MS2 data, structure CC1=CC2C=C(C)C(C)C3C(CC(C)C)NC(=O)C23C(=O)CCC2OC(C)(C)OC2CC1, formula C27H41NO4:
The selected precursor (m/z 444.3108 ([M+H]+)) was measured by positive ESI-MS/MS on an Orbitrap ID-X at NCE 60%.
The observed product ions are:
166.087 100
140.107 28
107.085 21 C8H11+
96.044 43 C5H6NO+
95.085 37
93.070 25
81.070 19 C6H9+
55.054 19 C4H7+
